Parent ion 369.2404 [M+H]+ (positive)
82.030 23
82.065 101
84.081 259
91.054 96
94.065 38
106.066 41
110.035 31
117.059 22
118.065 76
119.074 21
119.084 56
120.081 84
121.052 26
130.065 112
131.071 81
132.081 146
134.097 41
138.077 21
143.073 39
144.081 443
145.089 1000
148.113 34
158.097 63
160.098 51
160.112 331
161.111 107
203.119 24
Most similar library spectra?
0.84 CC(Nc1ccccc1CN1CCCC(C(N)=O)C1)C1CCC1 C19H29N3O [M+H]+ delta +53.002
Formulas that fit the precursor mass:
C20H28N6O (+1.8 ppm), C18H33N4O2P (-2.7 ppm), C17H32N6OS (-7.4 ppm), C13H33N6O4P (+8.2 ppm), C12H29FN8O4 (+9.6 ppm); 35 CHNOPSFCl formulas within 10 ppm
Deduce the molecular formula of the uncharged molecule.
C20H28N6O
Diagnostic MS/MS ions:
91.054 = benzyl/tropylium, 84.081 = tetrahydropyridinium (piperidine type)
Report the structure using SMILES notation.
O=C(c1nnn(C2CCNCC2)c1C)N1Cc2ccccc2N(C)CC1C
Instrument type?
Bruker timsTOF Pro 2
CE:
60 eV
Collision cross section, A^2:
194.0
